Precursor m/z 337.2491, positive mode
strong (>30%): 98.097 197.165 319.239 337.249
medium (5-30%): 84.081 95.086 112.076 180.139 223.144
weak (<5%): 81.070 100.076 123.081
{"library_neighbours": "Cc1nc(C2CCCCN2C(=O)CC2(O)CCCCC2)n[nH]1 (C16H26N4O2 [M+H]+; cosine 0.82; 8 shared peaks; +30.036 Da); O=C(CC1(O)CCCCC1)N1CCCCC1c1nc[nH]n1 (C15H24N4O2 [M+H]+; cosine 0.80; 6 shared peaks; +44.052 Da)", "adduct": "[M+H]+", "formula": "C19H32N2O3", "diagnostic_ions": "84.081 = tetrahydropyridinium (piperidine type)", "smiles": "O=C(CC1CCCCC1O)N1CCC(CN2CCCCC2=O)CC1", "instrument": "Bruker timsTOF Pro 2", "collision_energy": "20/40/60 eV combined", "ccs": "179.1"}
